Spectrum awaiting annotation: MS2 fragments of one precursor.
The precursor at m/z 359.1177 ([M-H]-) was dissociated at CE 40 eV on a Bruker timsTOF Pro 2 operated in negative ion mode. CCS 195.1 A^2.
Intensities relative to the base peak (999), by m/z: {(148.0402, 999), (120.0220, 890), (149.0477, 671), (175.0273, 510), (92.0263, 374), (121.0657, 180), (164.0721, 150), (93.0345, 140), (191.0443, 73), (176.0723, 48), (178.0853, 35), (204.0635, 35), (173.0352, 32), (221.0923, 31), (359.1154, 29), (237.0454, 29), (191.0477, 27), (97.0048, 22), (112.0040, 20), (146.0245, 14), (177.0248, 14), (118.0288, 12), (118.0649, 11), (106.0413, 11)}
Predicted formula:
C19H21ClN2O3
Name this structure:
N-[(1R)-1-(3-chlorophenyl)ethyl]-2-[(4-ethoxyphenyl)formamido]acetamide
Report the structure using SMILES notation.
CCOc1ccc(C(=O)NCC(=O)NC(C)c2cccc(Cl)c2)cc1
